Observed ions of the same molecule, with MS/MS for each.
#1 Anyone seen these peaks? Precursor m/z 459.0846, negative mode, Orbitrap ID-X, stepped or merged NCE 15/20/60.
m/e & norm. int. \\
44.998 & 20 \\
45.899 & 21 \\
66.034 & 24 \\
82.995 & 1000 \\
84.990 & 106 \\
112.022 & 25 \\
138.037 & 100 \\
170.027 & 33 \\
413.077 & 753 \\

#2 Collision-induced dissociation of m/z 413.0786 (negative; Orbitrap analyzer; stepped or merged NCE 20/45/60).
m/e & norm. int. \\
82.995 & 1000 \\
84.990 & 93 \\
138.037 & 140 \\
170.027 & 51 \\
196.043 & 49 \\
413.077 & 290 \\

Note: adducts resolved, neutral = 414.0864 from 459.0846 as [M+HCOO]-; 414.0859 from 413.0786 as [M-H]-.
Q: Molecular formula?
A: C18H17F3N2O4S
Q: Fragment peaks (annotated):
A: from the [M+HCOO]- precursor, 413.077 C18H16F3N2O4S-
Q: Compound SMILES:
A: O=C(NCc1ccc(OC(F)(F)F)cc1)C1COCC(=O)N1Cc1cccs1
